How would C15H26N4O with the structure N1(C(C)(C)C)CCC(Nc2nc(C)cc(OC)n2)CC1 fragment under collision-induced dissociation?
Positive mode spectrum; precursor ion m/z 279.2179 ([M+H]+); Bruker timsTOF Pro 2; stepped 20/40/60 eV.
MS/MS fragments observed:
m=279.219 i=100 = C15H27N4O+ | m=223.156 i=69 = C11H19N4O+ | m=206.129 i=7 = C11H16N3O+ | m=140.144 i=11 = C9H18N+ | m=140.083 i=45 = C6H10N3O+ | m=84.081 i=20 = C5H10N+ | m=84.045 i=6
CCS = 162.5
